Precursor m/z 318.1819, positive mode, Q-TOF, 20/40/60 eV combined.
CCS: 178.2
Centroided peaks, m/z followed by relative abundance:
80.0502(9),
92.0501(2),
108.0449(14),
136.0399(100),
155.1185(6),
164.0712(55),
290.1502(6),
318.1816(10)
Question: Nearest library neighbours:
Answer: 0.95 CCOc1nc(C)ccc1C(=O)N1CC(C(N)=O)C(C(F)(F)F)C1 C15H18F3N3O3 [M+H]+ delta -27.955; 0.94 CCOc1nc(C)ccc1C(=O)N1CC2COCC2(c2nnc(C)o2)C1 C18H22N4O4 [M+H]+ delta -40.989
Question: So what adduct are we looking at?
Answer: [M+H]+
Question: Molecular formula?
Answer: C17H23N3O3
Question: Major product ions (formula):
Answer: 164.0712 C9H10NO2+; 136.0399 C7H6NO2+; 108.0449 C6H6NO+
Question: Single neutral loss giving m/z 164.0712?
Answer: C8H14N2O
Question: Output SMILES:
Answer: CCOc1nc(C)ccc1C(=O)N1CCCC2C(=O)N(C)CC21
Question: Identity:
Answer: (4aR,7aS)-1-(2-ethoxy-6-methylpyridine-3-carbonyl)-6-methyl-octahydro-1H-pyrrolo[3,4-b]pyridin-5-one
